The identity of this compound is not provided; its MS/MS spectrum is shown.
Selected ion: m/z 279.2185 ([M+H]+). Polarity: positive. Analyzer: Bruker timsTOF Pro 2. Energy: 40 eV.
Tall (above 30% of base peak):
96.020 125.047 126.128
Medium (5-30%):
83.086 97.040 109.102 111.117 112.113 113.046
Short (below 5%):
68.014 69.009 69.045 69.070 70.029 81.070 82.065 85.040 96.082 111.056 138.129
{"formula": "C15H26N4O", "smiles": "CC(C)(C)n1cc(C(=O)NCC2C(C)(C)C2(C)C)nn1"}
